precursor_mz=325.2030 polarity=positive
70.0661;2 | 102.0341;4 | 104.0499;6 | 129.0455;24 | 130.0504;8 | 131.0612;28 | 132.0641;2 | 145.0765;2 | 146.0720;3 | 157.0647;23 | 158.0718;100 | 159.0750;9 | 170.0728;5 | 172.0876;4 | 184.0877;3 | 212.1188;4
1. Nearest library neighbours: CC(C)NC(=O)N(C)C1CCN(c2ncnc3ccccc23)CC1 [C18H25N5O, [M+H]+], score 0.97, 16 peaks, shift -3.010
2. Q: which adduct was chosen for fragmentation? [M+H]+
3. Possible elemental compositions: C11H26ClFN8 (+1.3 ppm), C19H24N4O (+2.2 ppm), C16H30F2O2S (+7.0 ppm), C16H34ClO2P (-8.5 ppm), C17H34Cl2O (-9.1 ppm); 24 CHNOPSFCl formulas within 10 ppm
4. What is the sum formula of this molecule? C19H24N4O
5. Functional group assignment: amide, benzene ring, piperidine, pyrimidine
6. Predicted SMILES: C=CCCC(=O)N(C)C1CCN(c2ncnc3ccccc23)CC1
7. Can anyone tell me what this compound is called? N-methyl-N-[1-(quinazolin-4-yl)piperidin-4-yl]pent-4-enamide
8. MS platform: Bruker timsTOF Pro 2
9. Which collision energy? 60 eV
10. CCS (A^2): 177.4
